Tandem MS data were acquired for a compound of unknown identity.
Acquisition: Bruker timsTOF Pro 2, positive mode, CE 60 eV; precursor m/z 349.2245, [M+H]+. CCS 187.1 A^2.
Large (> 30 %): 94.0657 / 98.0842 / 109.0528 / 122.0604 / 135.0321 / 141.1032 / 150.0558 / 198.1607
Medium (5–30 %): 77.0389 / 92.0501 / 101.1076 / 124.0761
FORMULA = C18H28N4O3
GROUPS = amide, methoxy, tertiary amine, benzene ring, piperazine
SMILES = COc1ccccc1NC(=O)C(=O)NCC(C)CN1CCN(C)CC1
